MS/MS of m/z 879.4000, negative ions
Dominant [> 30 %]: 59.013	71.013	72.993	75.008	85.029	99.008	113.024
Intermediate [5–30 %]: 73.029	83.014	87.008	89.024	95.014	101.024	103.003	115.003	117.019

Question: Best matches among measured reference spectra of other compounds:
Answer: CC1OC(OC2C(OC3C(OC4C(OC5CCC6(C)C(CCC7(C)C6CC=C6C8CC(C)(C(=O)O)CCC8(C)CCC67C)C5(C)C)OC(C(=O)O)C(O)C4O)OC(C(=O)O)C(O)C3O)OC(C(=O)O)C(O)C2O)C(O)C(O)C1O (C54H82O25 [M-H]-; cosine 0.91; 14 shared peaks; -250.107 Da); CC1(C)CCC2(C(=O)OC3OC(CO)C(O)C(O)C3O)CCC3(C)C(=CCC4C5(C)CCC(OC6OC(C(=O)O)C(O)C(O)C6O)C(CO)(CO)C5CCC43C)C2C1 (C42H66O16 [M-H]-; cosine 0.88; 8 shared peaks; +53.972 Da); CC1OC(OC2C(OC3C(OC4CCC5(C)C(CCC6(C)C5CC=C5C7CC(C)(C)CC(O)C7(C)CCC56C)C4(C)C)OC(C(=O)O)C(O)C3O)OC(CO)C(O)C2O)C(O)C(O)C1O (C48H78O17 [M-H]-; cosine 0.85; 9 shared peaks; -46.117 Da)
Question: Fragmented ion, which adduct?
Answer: [M-H]-
Question: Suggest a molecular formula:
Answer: C44H64O18
Question: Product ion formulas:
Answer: 113.024 C5H5O3-, 99.008 C4H3O3-, 87.008 C3H3O3-, 85.029 C4H5O2-, 75.008 C2H3O3-, 72.993 C2HO3-, 71.013 C3H3O2-, 59.013 C2H3O2-
Question: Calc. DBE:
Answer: 13
Question: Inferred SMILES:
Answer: CC(=O)OC1CC(C)(C(=O)O)CC2C3=CC(=O)C4C5(C)CCC(OC6OC(C(=O)O)C(O)C(O)C6OC6OC(C(=O)O)C(O)C(O)C6O)C(C)(C)C5CCC4(C)C3(C)CCC12C
Question: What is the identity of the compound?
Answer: 22-Acetoxyglycyrrhizin
Question: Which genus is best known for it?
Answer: Glycyrrhiza
Question: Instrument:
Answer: Orbitrap ID-X
Question: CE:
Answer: NCE 60
